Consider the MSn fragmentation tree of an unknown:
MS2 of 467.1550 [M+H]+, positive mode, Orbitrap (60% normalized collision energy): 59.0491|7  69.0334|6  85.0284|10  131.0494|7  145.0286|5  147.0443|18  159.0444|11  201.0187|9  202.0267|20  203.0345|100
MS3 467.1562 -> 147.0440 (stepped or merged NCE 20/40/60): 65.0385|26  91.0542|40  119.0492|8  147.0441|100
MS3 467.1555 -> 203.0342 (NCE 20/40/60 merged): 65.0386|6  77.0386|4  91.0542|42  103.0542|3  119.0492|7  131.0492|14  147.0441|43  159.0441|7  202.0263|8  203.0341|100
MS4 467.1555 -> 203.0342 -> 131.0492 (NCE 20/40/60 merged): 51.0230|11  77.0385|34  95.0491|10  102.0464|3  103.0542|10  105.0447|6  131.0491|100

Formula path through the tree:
C22H27O11+ -(C11H20O7)-> C11H7O4+
1. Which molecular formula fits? C22H26O11
2. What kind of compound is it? Coumarins and derivatives / Furanocoumarins
3. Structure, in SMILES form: CC(C)(OC1OC(CO)C(O)C(O)C1O)C(O)COc1c2ccoc2cc2oc(=O)ccc12
4. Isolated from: Prangos pabularia
